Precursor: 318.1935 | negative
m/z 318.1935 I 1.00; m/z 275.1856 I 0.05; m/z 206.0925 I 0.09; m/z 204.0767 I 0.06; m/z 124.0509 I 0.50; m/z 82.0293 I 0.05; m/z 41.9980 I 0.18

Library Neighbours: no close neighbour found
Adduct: [M-H]-
Candidate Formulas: C16H25N5O2 (-0.2 ppm), C11H26ClN9 (+2.5 ppm), C13H26FN5O3 (-3.7 ppm), C15H29NO6 (+4.0 ppm); 6 CHNOPSFCl formulas within 5 ppm
Formula: C16H25N5O2
Fragments: 206.0925 C10H12N3O2-; 124.0509 C5H6N3O-; 41.9980 CNO-
Smiles: n1c(N2CCC(C(N)=O)(N3CCCCC3)CC2)[nH]c(C)cc1=O
Instrument: Orbitrap ID-X
Collision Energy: merged NCE 20/45/60
